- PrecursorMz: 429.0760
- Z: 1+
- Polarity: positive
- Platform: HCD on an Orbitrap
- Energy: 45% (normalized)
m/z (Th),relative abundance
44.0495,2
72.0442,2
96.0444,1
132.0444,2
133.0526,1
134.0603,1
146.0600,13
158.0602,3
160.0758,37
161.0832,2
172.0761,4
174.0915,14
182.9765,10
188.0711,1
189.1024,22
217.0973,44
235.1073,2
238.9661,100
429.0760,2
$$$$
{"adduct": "[M+H]+", "neutral_mass": "428.0694", "formula": "C22H18Cl2N2O3", "precursor_ion": "C22H19Cl2N2O3+", "fragments": "238.9661 C11H5Cl2O2+, 217.0973 C12H13N2O2+, 189.1024 C11H13N2O+, 182.9765 C9H5Cl2+, 174.0915 C11H12NO+, 172.0761 C11H10NO+, 160.0758 C10H10NO+, 146.0600 C9H8NO+", "class": "Cytisine and derivatives", "smiles": "C1C2CN(C(=O)c3ccc(-c4c(Cl)cccc4Cl)o3)CC1c1cccc(=O)n1C2"}
